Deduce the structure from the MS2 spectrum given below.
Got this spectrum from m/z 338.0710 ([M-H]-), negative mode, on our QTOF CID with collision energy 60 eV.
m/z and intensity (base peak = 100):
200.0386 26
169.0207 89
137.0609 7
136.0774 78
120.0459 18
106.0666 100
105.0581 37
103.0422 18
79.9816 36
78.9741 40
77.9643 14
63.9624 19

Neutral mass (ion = [M-H]-): 338.0710 + 1.0073 = 339.0783 Da.
formula_candidates=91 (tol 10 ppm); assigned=C15H17NO6S; error=+1.8 ppm; rdbe=8
Fragment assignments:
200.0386 C8H10NO3S-, loss of C7H6O3
169.0207 C7H7NO2S-, loss of C8H9O4
137.0609 C8H9O2-, loss of C7H7NO4S
79.9816 H2NO2S-, loss of C15H14O4
78.9741 HNO2S-, loss of C15H15O4
77.9643 NO2S-, loss of C15H16O4
63.9624 O2S-, loss of C15H16NO4
Formula C15H17NO6S - structure COCc1cc(C(=O)O)cc(S(=O)(=O)NCc2ccoc2C)c1.
